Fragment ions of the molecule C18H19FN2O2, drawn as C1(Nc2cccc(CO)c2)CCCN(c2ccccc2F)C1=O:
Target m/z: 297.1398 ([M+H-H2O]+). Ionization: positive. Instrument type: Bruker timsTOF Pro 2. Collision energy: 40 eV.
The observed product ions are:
164.088 100 C10H11FN+
162.072 69 C10H9FN+
158.096 37 C11H12N+
157.090 9
144.081 71 C10H10N+
143.073 67 C10H9N+
132.082 17
130.066 25 C9H8N+
124.056 28 C7H7FN+
122.041 18 C7H5FN+
117.058 31 C8H7N+
116.063 7
115.055 17 C9H7+
106.065 9 C7H8N+
91.055 14 C7H7+
77.038 5 C6H5+
Collision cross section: 163.6
